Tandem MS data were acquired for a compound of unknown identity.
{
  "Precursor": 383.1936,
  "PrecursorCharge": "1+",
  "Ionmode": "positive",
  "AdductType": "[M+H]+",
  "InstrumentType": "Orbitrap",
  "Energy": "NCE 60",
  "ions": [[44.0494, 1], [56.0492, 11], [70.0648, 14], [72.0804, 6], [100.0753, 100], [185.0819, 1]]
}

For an [M+H]+ ion, the uncharged species has mass 383.1936 - 1.0073 = 382.1863 Da.
Taking C18H22N8O2 from the 36 candidates at 5 ppm (-0.7 ppm error, RDBE 12).
MS2 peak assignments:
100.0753 C5H10NO+, loss of C13H13N7O; methylene-morpholinium
72.0804 C4H10N+, loss of C14H13N7O2
70.0648 C4H8N+, loss of C14H15N7O2
56.0492 C3H6N+, loss of C15H17N7O2
Structural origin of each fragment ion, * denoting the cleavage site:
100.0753 *CN1CCOCC1
What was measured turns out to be O=C(CN1CCOCC1)N1CCN(c2nc3ccccc3n3nnnc23)CC1, i.e. C18H22N8O2.
Heads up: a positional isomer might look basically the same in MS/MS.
